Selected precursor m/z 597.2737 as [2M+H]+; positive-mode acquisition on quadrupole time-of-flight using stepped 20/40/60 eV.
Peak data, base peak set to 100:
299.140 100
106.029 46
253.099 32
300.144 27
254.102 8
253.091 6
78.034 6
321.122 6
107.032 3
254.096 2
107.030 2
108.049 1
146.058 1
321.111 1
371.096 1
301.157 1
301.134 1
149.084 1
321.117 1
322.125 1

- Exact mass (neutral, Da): 298.1317
- Assigned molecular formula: C17H18N2O3
- Formula, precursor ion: C34H37N4O6+
- What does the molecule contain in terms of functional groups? ester, amide, benzene ring, pyridine
- Structure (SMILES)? c1cccc(C(=O)OCC)c1N(CC)C(=O)c1cccnc1
